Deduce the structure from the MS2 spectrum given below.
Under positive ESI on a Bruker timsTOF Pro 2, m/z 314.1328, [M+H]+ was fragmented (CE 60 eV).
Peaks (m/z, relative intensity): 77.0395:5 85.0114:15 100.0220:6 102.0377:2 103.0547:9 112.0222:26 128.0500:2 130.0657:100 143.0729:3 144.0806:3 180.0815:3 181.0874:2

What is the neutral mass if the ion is [M+H]+? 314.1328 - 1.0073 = 313.1255 Da.
Of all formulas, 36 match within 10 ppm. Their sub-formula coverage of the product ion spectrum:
C14H20FN3O2S -1.6 ppm, 100%
C17H19N3OS +2.0 ppm, 100%
C10H16FN9S +7.0 ppm, 100%
Coverage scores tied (C17H19N3OS, C10H16FN9S); formula set to C17H19N3OS (+2.0 ppm, RDBE 10).
Reading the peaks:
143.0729 C10H9N+, loss of C7H11N2OS
130.0657 C9H8N+, loss of C8H12N2OS; indolylmethyl (quinolinium)
112.0222 C5H6NS+, loss of C12H14N2O
100.0220 C4H6NS+, loss of C13H14N2O
77.0395 C6H5+, loss of C11H15N3OS; phenyl
Fragment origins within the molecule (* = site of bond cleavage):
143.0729 *CCc1c[nH]c2ccccc12
130.0657 *Cc1c[nH]c2ccccc12
112.0222 *Cc1scnc1C
100.0220 *c1scnc1C
Match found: C17H19N3OS / c1cccc2[nH]cc(CCC(=O)N(C)Cc3scnc3C)c12
Similar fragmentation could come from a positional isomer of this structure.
